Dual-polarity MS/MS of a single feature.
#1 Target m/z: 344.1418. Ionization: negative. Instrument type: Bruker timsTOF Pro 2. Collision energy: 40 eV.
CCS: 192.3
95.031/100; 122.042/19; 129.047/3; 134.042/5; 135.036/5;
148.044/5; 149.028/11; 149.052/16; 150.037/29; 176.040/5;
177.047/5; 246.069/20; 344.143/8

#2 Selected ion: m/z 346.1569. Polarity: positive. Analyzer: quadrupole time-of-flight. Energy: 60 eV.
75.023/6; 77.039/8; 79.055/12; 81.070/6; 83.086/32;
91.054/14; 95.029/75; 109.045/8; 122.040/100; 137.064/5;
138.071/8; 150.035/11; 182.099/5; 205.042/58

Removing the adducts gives 345.1491 from 344.1418 as [M-H]-, 345.1496 from 346.1569 as [M+H]+.
MolecularFormula: C18H20FN3O3. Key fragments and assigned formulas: from the [M-H]- precursor, 246.069 C12H9FN3O2-; 177.047 C9H6FN2O-; 176.040 C9H5FN2O-; 149.052 C8H6FN2-; 95.031 C6H4F-. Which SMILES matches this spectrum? N(C(=O)c1nn(-c2ccc(F)cc2)cc1O)C1CC2(COC(C)C2)C1.
